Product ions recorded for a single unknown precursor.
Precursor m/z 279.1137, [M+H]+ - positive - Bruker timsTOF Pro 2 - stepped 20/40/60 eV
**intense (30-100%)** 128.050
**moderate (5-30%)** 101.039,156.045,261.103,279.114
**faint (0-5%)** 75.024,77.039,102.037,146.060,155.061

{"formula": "C17H14N2O2", "name": "N-(3-hydroxy-4-methylphenyl)isoquinoline-1-carboxamide", "smiles": "Cc1ccc(NC(=O)c2nccc3ccccc23)cc1O"}
